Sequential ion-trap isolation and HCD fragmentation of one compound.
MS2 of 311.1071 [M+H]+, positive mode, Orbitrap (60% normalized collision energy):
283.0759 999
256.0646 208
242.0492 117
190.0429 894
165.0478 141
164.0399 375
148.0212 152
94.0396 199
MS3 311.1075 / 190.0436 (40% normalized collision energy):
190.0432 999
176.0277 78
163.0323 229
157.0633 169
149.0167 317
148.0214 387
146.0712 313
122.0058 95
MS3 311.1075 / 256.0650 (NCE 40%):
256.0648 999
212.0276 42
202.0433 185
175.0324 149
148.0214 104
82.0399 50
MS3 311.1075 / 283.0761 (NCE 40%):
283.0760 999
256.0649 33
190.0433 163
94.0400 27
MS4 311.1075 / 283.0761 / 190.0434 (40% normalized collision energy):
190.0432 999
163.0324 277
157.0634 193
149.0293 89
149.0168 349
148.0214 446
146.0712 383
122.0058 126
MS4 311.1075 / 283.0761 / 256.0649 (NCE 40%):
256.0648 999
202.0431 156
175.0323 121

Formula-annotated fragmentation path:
C15H15N6S+, minus C3H5N gives C12H10N5S+
C15H15N6S+, minus C2H4 gives C13H11N6S+, minus CHN gives C12H10N5S+
{"formula": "C15H14N6S", "smiles": "c1cc2sc(C)nc2cc1Nc1ncnc2c1ncn2CC"}
